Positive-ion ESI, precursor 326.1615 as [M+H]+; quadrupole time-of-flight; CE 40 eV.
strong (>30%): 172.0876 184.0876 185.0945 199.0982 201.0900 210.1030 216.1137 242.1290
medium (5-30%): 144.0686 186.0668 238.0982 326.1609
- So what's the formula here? C17H19N5O2
- Propose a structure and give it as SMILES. COC1CC(c2nc(C)no2)N(c2ncnc3c(C)cccc23)C1
